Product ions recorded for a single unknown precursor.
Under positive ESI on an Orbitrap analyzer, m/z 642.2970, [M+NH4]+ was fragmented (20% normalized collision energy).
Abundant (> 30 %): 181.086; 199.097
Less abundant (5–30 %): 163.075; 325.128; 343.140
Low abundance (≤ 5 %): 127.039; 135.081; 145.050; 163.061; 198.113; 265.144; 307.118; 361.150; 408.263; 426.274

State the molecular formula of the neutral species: C27H44O16
Report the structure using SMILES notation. CC(C)CC(=O)OC1OC=C(COC2OC(COC3OC(CO)C(O)C(O)C3O)C(O)C(O)C2O)C2CC(O)C(CO)C12
Assigned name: Kanokoside D
